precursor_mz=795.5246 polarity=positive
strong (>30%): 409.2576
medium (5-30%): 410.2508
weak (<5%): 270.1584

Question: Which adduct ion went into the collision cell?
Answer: [2M+Na]+
Question: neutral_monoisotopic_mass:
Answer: 386.2682
Question: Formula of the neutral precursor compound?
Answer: C22H34N4O2
Question: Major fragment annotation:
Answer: 409.2576 C22H34N4NaO2+; 270.1584 C14H21N3NaO+
Question: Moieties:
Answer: amide; tertiary amine; urea; benzene ring; piperazine
Question: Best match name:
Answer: 4-{[(2-ethylphenyl)carbamoyl]methyl}-N-(4-methylcyclohexyl)piperazine-1-carboxamide
Question: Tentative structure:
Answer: CCc1ccccc1NC(=O)CN1CCN(C(=O)NC2CCC(C)CC2)CC1
Question: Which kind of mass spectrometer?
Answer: Bruker timsTOF Pro 2
Question: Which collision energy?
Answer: 20/40/60 eV combined
Question: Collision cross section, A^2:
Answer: 283.1
